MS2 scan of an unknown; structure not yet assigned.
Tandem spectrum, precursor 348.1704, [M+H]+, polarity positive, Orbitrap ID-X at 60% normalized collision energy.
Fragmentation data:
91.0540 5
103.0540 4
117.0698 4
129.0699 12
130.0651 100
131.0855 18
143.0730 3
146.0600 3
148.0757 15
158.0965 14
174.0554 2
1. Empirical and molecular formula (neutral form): C21H21N3O2
2. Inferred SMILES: O=C(NCc1cccc2cc[nH]c12)N1CCC2(C1)OCc1ccccc12
